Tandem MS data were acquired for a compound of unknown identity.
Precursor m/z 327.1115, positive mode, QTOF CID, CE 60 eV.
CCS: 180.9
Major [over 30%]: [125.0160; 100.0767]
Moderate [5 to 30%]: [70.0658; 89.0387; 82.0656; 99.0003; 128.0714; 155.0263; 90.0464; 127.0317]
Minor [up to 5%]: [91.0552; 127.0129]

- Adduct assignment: [M+H]+
- Formula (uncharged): C15H19ClN2O4
- Resolved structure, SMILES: COc1ccc(Cl)cc1CNC(=O)CN1CCCC1C(=O)O
